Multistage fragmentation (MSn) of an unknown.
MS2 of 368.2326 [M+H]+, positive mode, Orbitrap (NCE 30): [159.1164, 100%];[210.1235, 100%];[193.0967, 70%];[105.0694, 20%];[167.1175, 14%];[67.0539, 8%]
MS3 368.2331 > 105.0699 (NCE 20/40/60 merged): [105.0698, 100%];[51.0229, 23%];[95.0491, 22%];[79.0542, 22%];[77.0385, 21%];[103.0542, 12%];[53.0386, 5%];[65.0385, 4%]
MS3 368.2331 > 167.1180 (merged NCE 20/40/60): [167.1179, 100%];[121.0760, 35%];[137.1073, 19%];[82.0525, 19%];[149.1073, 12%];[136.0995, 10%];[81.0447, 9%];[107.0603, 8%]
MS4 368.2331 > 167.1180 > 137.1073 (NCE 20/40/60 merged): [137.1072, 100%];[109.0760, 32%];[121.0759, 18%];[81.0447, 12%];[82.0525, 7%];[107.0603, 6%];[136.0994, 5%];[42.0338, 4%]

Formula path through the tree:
C22H30N3O2+ -(C14H21N3O2)-> C8H9+
C22H30N3O2+ -(C13H15NO)-> C9H15N2O+ -(CH2O)-> C8H13N2+
Q: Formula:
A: C22H29N3O2
Q: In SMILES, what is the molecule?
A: CCn1ccnc1C1OCCC1C(=O)NC1(c2cccc(C)c2)CCCC1
